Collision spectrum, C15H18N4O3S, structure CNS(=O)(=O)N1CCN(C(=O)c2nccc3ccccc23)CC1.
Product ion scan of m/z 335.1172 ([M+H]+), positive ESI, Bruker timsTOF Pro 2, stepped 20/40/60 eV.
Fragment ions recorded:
101.0391  5; 128.0502  100 C9H6N+; 155.0610  10 C10H7N2+; 156.0450  4 C10H6NO+; 199.0871  31 C12H11N2O+;
224.1184  6 C14H14N3+; 242.1292  94 C14H16N3O+; 335.1174  7 C15H19N4O3S+
Ion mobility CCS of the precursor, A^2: 168.6
